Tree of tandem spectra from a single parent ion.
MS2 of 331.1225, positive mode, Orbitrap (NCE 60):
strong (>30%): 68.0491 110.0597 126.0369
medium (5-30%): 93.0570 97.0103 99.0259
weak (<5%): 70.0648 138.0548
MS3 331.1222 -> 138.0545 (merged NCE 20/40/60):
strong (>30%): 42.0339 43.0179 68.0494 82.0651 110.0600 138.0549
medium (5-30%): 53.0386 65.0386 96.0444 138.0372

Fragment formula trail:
C16H19N4O2S+ -(C9H11N3S)-> C7H8NO2+
- Which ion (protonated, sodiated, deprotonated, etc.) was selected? [M+H]+
- What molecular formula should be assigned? C16H18N4O2S
- Resolved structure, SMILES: Cc1noc(C)c1CC(=O)NCC(c1cccs1)n1cccn1
